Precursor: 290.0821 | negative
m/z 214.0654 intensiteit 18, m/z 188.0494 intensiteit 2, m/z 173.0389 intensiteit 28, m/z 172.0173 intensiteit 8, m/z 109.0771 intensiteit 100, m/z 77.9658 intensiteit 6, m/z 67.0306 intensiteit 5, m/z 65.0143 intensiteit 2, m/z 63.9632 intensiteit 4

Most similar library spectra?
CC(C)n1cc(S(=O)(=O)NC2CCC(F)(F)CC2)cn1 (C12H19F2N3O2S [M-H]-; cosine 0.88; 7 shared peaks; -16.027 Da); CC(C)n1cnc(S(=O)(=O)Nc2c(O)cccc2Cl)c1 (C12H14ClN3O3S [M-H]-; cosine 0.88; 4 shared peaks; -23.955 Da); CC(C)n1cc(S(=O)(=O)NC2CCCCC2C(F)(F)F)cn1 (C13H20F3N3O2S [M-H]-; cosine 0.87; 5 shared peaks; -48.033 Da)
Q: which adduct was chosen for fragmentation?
[M-H]-
What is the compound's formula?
C10H17N3O5S
Main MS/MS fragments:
214.0654 C8H12N3O2S-, 173.0389 C6H9N2O2S-, 172.0173 C5H6N3O2S-, 109.0771 C6H9N2-, 77.9658 NO2S-
Molecular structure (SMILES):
COCC(NS(=O)(=O)c1cnn(C(C)C)c1)C(=O)O
Which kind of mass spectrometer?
Bruker timsTOF Pro 2
Energy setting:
40 eV
Collision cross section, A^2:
161.8
